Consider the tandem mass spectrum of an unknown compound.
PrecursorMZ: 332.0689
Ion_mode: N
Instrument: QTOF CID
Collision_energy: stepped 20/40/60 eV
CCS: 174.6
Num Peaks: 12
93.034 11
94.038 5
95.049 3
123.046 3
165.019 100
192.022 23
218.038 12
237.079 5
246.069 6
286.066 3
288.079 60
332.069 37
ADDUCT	[M-H]-
FORMULA	C17H16ClNO4
GROUPS	carboxylic acid, amide, benzene ring, furan, aryl chloride
SMILES	Cc1coc(CC(=O)O)c1C(=O)N1CCc2cc(Cl)ccc2C1
NAME	2-[3-(6-chloro-1,2,3,4-tetrahydroisoquinoline-2-carbonyl)-4-methylfuran-2-yl]acetic acid
